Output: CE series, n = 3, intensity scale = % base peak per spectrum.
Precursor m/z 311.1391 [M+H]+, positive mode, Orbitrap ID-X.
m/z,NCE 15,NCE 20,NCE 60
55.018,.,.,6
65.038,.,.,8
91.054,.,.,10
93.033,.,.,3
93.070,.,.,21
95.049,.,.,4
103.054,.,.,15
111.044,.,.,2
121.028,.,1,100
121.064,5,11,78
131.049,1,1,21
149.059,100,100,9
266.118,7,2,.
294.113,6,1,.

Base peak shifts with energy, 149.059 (C9H9O2+) first, then 121.028 (C7H5O2+) at the top of the ramp.
Q: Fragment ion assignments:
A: 149.059 C9H9O2+; 131.049 C9H7O+; 121.064 C8H9O+; 121.028 C7H5O2+; 103.054 C8H7+; 93.070 C7H9+
Q: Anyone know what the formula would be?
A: C18H18N2O3
Q: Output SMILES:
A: c1cccc2c1CC(C(N)=O)N2C(=O)c1ccccc1OCC
